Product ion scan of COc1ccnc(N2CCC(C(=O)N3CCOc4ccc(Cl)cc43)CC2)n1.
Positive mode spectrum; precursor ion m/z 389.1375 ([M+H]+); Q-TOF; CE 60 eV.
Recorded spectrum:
82.0293,6 "C4H4NO+"
95.0610,7 "C5H7N2+"
109.0404,71 "C5H5N2O+"
138.0674,100
150.0673,11
164.0830,64
176.0829,15
178.0985,10
190.0986,12
192.1140,24 "C10H14N3O+"
CCS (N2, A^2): 192.6
